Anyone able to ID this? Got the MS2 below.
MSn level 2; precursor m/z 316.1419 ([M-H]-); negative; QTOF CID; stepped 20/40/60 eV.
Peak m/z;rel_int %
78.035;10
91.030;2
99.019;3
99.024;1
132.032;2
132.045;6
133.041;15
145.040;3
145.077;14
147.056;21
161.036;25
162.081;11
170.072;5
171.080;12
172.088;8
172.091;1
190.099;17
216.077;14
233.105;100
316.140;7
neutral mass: 317.1488
precursor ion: C15H18N5O3-
fragments: 233.105 C11H13N4O2-, 216.077 C11H10N3O2-, 190.099 C10H12N3O-, 172.088 C10H10N3-, 147.056 C8H7N2O-, 145.077 C9H9N2-, 133.041 C7H5N2O-, 132.045 C8H6NO-
formula: C15H19N5O3
rdbe: 9
groups: amide; nitrile; urea
smiles: C=CCNC(=O)NC(=O)Cn1nc(CC)c(CC)c(C#N)c1=O
